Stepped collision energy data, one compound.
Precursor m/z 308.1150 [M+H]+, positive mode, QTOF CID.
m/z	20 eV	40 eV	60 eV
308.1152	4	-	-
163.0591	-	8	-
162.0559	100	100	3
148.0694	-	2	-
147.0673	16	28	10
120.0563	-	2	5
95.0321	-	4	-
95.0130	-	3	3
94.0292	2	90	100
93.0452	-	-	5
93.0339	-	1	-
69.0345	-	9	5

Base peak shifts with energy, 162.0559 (C9H8NO2+) first, then 94.0292 (C5H4NO+) at the top of the ramp.
Fragments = 162.0559 C9H8NO2+; 147.0673 C7H7N4+; 94.0292 C5H4NO+
Formula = C16H13N5O2
Smiles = Cc1oc(-c2ccco2)nc1Cn1ccnc1-c1cnccn1
Name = 2-(1-{[2-(furan-2-yl)-5-methyl-1,3-oxazol-4-yl]methyl}-1H-imidazol-2-yl)pyrazine
